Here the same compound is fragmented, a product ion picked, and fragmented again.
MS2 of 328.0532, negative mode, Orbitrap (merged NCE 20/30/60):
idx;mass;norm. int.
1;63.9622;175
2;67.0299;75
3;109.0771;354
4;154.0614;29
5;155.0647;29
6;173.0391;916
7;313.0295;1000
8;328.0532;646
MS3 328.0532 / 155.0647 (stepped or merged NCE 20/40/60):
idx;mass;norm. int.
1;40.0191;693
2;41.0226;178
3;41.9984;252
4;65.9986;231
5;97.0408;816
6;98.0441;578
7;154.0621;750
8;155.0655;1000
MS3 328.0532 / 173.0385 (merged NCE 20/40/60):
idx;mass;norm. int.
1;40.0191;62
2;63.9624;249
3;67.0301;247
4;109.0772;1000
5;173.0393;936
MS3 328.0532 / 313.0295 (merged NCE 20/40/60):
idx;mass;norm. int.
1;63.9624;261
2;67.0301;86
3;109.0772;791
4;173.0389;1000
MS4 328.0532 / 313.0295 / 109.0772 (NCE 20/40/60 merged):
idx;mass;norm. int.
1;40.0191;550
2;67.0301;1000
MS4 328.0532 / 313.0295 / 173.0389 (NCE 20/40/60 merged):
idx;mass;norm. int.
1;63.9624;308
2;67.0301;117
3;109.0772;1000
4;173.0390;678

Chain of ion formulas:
C13H15ClN3O3S-, minus C7H6ClNO gives C6H9N2O2S-
C13H15ClN3O3S-, minus CH3 gives C12H12ClN3O3S-, minus C6H3ClNO3S gives C6H9N2-
C13H15ClN3O3S-, minus CH3 gives C12H12ClN3O3S-, minus C6H3ClNO gives C6H9N2O2S-
How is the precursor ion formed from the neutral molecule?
[M-H]-
So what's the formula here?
C13H16ClN3O3S
SMILES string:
COc1ccc(NS(=O)(=O)c2cn(C(C)C)cn2)cc1Cl
